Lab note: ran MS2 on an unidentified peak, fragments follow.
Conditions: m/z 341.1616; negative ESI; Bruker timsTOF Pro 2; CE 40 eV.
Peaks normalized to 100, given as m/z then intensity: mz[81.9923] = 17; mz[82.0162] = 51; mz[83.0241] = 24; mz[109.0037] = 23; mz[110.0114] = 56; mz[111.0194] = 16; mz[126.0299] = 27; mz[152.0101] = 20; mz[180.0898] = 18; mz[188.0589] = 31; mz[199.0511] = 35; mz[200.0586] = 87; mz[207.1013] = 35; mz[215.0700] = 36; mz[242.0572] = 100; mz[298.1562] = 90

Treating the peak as [M-H]- leaves a neutral of 341.1616 + 1.0073 = 342.1689 Da.
My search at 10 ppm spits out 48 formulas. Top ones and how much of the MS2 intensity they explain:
C18H22N4O3 -0.9 ppm, 100%
C13H23ClN8O +1.6 ppm, 98%
C12H23N8O2P +2.1 ppm, 92%
Equal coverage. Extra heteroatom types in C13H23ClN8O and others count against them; C18H22N4O3 stands (-0.9 ppm, RDBE 10).
Going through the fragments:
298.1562 C17H20N3O2-, loss of isocyanic acid (CHNO)
242.0572 C12H8N3O3-, loss of C6H13N
126.0299 C4H4N3O2-, loss of C14H17NO
110.0114 C4H2N2O2-, loss of C14H19N2O
109.0037 C4HN2O2-, loss of C14H20N2O
83.0241 C3H3N2O-, loss of C15H18N2O2
82.0162 C3H2N2O-, loss of C15H19N2O2
Bond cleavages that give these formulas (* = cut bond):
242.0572 *c1c(C(=O)N(*)Cc2ccccc2)[nH]c(=O)[nH]c1=O
126.0299 *c1[nH]c(=O)[nH]c(=O)c1N
110.0114 *c1[nH]c(=O)[nH]c(=O)c1*
109.0037 *c1[nH]c(=O)[nH]c(=O)c1*
The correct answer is 5-amino-N-benzyl-N-cyclohexyl-2,6-dioxo-1,2,3,6-tetrahydropyrimidine-4-carboxamide, C18H22N4O3, SMILES Nc1c(C(=O)N(Cc2ccccc2)C2CCCCC2)[nH]c(=O)[nH]c1=O.
